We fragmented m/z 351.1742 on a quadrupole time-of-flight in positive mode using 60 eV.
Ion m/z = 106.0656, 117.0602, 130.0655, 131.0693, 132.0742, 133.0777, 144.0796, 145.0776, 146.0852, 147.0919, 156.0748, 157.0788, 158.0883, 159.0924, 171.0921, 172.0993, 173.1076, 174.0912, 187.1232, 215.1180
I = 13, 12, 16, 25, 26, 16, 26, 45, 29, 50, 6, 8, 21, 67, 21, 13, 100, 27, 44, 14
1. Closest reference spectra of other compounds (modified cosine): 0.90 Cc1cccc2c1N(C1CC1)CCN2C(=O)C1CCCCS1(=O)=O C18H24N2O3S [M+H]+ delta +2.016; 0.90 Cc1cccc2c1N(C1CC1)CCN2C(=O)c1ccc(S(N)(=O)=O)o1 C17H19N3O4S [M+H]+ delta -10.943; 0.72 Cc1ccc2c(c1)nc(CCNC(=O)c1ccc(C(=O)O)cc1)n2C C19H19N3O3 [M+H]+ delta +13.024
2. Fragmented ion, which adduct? [M+H]+
3. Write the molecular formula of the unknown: C18H26N2O3S
4. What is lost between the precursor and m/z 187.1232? C6H12O3S
5. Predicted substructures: amide, sulfone, aniline nitrogen, benzene ring
6. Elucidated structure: Cc1cccc2c1N(C1CC1)CCN2C(=O)CS(=O)(=O)CC(C)C
